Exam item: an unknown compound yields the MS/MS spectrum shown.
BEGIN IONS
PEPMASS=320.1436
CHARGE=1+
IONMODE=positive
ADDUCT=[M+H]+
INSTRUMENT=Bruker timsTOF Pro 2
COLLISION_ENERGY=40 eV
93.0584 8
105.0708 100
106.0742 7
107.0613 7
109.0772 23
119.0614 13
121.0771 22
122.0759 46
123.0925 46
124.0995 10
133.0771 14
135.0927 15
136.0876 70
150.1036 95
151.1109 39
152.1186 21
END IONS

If [M+H]+ is correct, the neutral compound is 320.1436 - 1.0073 = 319.1363 Da.
At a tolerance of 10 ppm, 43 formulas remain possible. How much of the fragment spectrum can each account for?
C13H22FN3O3S -0.8 ppm, 100%
C16H21N3O2S +2.7 ppm, 100%
C13H19F2N3O4 +6.1 ppm, 100%
C9H18FN9OS +7.6 ppm, 100%
Peak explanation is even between C16H21N3O2S and C13H19F2N3O4. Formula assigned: C16H21N3O2S (+2.7 ppm, RDBE 8).
Assign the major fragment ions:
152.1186 C8H14N3+, loss of C8H8O2S
150.1036 C8H12N3+, loss of C8H10O2S
136.0876 C7H10N3+, loss of C9H12O2S
123.0925 C7H11N2+, loss of C9H11NO2S
121.0771 C7H9N2+, loss of C9H13NO2S
109.0772 C6H9N2+, loss of C10H13NO2S
105.0708 C8H9+, loss of C8H13N3O2S
Structural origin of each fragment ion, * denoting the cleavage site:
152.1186 *N1CCCc2c(cnn2C)C1
150.1036 *N1CCCc2c(cnn2C)C1
136.0876 *N1CCCc2c(cnn2*)C1
105.0708 *Cc1ccc(C)cc1
Our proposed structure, Cc1ccc(CS(=O)(=O)N2CCCc3c(cnn3C)C2)cc1, matches the formula C16H21N3O2S.
Closely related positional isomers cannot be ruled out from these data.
